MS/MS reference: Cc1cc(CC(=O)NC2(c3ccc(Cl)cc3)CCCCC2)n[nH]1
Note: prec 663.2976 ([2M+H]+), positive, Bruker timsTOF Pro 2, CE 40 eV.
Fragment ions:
mid (5-30%): 125.016 123.056 95.061. high (>30%): 193.078 140.082.
